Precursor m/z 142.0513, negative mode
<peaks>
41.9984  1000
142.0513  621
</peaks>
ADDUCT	[M-H]-
FORMULA	C6H9NO3
DIAGNOSTIC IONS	41.9984 = cyanate
SMILES	O=C(O)CC1CCC(=O)N1
INSTRUMENT	Orbitrap ID-X
COLLISION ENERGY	20% (normalized)
